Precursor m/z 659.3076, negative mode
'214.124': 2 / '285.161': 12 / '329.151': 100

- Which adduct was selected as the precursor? [2M-H]-
- Identify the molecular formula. C18H22N2O4
- Rings/DBs: 9
- Identify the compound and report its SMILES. CC(NC(=O)c1ccc(NC(=O)CC2=CCCCC2)cc1)C(=O)O
- Instrument: Bruker timsTOF Pro 2
- Which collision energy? 40 eV
- Collision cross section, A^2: 261.4
